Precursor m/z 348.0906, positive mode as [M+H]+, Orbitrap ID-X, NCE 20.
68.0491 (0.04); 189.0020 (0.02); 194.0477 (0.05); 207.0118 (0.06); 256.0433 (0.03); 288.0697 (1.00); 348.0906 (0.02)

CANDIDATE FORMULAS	C14H18FNO6S (-1.6 ppm), C15H19F2NO2S2 (+2.3 ppm), C12H15ClF5N3O (+2.7 ppm), C11H15F5N3O2P (+3.2 ppm), C11H18N5O4PS (+4.6 ppm); 41 CHNOPSFCl formulas within 5 ppm
FORMULA	C14H18FNO6S
SMILES	COC(=O)C1CC(OC)CN1S(=O)(=O)c1cc(F)ccc1OC
